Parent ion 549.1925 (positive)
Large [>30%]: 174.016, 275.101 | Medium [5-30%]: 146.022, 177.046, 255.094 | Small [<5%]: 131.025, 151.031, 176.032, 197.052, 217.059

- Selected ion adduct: [2M+H]+
- exact_mass_neutral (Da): 274.0929
- Best-fit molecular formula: C12H13F3N2O2
- How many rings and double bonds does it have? 6
- What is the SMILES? CC1COCCN1C(=O)c1cccnc1C(F)(F)F
- Instrument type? Bruker timsTOF Pro 2
- Collision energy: stepped 20/40/60 eV
- Collision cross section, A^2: 210.7
